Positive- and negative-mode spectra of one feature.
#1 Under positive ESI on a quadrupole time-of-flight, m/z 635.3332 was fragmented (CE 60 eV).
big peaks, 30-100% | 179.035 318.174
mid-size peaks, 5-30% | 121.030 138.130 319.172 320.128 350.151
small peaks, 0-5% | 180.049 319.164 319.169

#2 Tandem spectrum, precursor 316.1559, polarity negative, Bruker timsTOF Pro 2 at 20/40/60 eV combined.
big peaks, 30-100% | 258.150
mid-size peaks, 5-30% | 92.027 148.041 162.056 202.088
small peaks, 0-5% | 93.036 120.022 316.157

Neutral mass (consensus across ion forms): 317.1630 from 635.3332 as [2M+H]+; 317.1632 from 316.1559 as [M-H]-
{"formula": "C18H23NO4", "fragments": "from the [M-H]- precursor, 258.150 C16H20NO2-, 202.088 C12H12NO2-, 162.056 C9H8NO2-, 148.041 C8H6NO2-, 92.027 C6H4O-", "smiles": "C1C(CC=CC)CCCN1C(=O)c1ccc(OCC(=O)O)cc1", "name": "2-{4-[3-(but-2-en-1-yl)piperidine-1-carbonyl]phenoxy}acetic acid"}
